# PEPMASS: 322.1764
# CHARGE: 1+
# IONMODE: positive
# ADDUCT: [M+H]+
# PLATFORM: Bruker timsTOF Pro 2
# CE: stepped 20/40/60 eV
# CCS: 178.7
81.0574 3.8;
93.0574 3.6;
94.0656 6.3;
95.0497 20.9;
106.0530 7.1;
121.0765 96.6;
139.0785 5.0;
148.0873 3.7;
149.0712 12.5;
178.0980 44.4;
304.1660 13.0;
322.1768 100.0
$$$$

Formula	C16H23N3O4
Smiles	CN(C)c1ccnc(C(=O)NCC(C(=O)O)C2CCOCC2)c1
